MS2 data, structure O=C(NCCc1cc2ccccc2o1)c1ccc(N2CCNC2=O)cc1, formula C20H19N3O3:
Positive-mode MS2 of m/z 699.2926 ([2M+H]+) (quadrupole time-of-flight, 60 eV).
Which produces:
206.093 39 C10H12N3O2+
189.066 100 C10H9N2O2+
163.087 14 C9H11N2O+
145.065 29 C10H9O+
117.070 7 C9H9+
CCS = 253.3
